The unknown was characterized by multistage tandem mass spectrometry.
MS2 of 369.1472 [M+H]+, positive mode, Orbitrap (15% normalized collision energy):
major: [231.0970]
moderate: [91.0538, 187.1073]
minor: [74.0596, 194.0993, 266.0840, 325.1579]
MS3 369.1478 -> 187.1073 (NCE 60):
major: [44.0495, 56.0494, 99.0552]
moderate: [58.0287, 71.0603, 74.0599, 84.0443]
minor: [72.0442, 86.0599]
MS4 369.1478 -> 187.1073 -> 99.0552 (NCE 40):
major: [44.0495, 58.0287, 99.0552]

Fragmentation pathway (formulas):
C17H25N2O5S+ -(C9H10O2S)-> C8H15N2O3+
Neutral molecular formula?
C17H24N2O5S
Structure, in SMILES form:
COC(=O)C(C)NC(=O)C(CCSC)NC(=O)OCc1ccccc1
